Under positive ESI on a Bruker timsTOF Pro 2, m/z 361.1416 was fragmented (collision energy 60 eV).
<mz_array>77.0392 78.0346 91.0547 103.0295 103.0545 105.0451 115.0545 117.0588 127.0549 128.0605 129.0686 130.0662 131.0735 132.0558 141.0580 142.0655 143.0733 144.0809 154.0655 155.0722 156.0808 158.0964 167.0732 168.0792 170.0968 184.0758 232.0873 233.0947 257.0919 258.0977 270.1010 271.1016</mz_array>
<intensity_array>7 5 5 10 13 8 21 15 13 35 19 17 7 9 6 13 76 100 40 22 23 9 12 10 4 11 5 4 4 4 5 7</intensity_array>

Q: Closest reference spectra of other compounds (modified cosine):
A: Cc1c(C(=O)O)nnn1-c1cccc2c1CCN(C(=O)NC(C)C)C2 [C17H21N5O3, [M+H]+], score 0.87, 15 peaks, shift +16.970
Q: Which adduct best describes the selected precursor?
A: [M+H]+
Q: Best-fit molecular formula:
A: C19H16N6O2
Q: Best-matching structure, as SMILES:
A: Cc1c(C(=O)O)nnn1-c1cccc2c1CCN(c1ncccc1C#N)C2
Q: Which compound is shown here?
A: 1-[2-(3-cyanopyridin-2-yl)-1,2,3,4-tetrahydroisoquinolin-5-yl]-5-methyl-1H-1,2,3-triazole-4-carboxylic acid
